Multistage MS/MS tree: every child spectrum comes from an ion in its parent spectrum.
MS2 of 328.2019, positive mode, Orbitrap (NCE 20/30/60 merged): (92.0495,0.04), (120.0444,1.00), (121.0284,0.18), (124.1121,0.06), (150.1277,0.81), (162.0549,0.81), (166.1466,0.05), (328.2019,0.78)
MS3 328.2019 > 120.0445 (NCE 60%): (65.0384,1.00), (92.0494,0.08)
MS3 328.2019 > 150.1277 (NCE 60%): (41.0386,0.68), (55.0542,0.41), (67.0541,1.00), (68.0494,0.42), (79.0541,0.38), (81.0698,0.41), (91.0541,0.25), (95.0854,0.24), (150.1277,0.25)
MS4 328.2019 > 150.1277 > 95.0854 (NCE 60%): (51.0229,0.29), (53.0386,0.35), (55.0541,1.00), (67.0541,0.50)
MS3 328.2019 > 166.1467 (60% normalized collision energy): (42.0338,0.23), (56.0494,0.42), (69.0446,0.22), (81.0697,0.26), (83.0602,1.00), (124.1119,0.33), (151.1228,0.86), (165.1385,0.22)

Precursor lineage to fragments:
C19H26N3O2+ -(C12H20N2O)-> C7H6NO+
C19H26N3O2+ -(C9H10N2O2)-> C10H16N+ -(C3H5N)-> C7H11+
C19H26N3O2+ -(C9H8NO2)-> C10H18N2+
{"adduct": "[M+H]+", "formula": "C19H25N3O2", "smiles": "CC(=O)Nc1ccc(C(=O)N2CC(N3CC4CCCC4C3)C2)cc1"}
